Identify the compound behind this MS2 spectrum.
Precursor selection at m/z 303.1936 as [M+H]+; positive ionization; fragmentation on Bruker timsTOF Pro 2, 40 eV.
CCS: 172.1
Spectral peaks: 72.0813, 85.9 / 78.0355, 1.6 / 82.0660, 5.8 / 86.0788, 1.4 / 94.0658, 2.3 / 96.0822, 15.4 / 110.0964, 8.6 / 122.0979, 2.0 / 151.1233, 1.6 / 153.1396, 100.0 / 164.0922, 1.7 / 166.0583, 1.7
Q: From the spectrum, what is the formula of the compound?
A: C15H22N6O
Q: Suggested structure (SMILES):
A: CN1CCC2CCC(C1)N2Cc1nnc2c(=O)n(C)ccn12
